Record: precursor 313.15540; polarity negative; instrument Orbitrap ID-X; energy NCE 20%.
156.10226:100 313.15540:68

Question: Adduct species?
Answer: [M-H]-
Question: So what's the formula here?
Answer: C18H22N2O3
Question: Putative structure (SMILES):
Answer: Cc1[nH]c2ccccc2c1C(=O)N1CCCC(CCC(=O)O)C1
